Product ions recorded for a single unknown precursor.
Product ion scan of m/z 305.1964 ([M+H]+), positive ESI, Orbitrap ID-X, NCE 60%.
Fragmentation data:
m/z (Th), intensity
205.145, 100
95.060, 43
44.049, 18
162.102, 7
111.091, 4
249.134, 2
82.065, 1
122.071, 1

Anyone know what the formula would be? C16H24N4O2
Structural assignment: n1cnc(N2CC3CN(C(=O)OC(C)(C)C)CC3C2)cc1C
